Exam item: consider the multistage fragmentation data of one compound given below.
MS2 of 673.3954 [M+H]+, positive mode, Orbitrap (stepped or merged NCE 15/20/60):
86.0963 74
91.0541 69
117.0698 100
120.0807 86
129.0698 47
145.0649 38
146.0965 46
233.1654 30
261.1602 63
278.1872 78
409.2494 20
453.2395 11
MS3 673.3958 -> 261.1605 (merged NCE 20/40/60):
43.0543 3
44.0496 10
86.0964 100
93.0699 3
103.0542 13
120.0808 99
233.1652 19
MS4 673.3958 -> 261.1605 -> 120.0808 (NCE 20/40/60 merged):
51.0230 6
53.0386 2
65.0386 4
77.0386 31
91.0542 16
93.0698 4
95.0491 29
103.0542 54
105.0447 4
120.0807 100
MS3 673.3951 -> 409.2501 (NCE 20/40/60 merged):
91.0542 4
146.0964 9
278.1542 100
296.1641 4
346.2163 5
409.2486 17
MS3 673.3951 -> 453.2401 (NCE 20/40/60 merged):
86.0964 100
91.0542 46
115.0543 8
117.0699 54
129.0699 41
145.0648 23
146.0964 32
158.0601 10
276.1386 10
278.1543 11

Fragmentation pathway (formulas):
C39H53N4O6+ -(C24H32N2O4)-> C15H21N2O2+ -(C7H11NO2)-> C8H10N+
C39H53N4O6+ -(C14H20N2O3)-> C25H33N2O3+
C39H53N4O6+ -(C13H20N2O)-> C26H33N2O5+
{"formula": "C39H52N4O6", "class": "Peptidomimetics / Hybrid peptides", "smiles": "c1cccc(CC(CC(O)C(Cc2ccccc2)NC(=O)OC(C)(C)C)C(=O)NC(CC(C)C)C(=O)NC(Cc2ccccc2)C(N)=O)c1"}
